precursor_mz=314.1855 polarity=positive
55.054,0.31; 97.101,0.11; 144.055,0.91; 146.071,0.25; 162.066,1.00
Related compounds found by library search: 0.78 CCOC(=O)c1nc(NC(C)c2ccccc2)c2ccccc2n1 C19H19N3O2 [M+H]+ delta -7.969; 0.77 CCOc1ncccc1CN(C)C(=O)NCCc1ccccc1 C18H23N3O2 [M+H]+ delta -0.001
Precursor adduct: [M+H]+
Possible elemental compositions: C13H24ClN7 (+0.2 ppm), C13H23F4N3O (+1.6 ppm), C18H23N3O2 (-2.6 ppm), C9H25FN7O2P (-2.9 ppm), C11H28FN5S2 (+3.9 ppm); 12 CHNOPSFCl formulas within 5 ppm
Which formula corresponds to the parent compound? C18H23N3O2
Ion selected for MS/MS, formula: C18H24N3O2+
Annotated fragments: 162.066 C8H8N3O+; 146.071 C8H8N3+; 144.055 C8H6N3+; 97.101 C7H13+; 55.054 C4H7+
Identify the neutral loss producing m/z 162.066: C10H16O
SMILES: CCOC(=O)c1nc(NC2CCCCCC2)c2ccccc2n1
Which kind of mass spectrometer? Orbitrap ID-X
Collision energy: NCE 60
